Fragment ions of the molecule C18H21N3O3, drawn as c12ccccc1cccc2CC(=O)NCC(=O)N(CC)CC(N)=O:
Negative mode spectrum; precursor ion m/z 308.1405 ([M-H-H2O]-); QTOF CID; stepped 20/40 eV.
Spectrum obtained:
strong (over 30%): m/z 141.0708 [C11H9-]
medium (5 to 30%): m/z 111.0566 [C5H7N2O-] / 112.0503 [C4H6N3O-] / 140.0822 [C6H10N3O-] / 166.0620 [C7H8N3O2-] / 308.1372 [C18H18N3O2-]
weak (up to 5%): m/z 166.0659 [C12H8N-]
